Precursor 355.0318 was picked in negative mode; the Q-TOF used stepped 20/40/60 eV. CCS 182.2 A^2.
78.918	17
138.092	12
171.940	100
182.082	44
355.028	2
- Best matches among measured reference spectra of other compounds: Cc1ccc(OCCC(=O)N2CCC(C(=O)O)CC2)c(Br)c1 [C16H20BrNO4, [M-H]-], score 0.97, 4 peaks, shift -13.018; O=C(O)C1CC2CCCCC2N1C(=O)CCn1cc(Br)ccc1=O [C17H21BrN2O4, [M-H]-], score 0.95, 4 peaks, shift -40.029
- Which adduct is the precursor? [M-H]-
- Molecular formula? C14H17BrN2O4
- Product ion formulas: 182.082 C9H12NO3-, 171.940 C5H3BrNO-, 138.092 C8H12NO-, 78.918 Br-
- What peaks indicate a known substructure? 78.918 = bromide
- Equivalents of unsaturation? 7
- What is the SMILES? c1(=O)ccc(Br)cn1CCC(=O)N1CCCC(C(=O)O)C1
